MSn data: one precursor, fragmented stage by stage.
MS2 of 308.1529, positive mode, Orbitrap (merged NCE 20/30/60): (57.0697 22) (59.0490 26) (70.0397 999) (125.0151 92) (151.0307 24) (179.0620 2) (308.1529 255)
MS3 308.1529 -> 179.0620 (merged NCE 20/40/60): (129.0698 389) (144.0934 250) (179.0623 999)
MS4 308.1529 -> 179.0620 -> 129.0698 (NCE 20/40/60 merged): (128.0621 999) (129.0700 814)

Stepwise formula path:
C16H23ClN3O+ -(C5H11N3O)-> C11H12Cl+ -(CH3Cl)-> C10H9+
{"adduct": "[M+H]+", "formula": "C16H22ClN3O", "class": "Benzenoids > Benzene and substituted derivatives > Phenylbutylamines", "smiles": "CC(C)(C)C(O)(CCc1ccc(Cl)cc1)Cn1cncn1", "name": "Tebuconazole"}
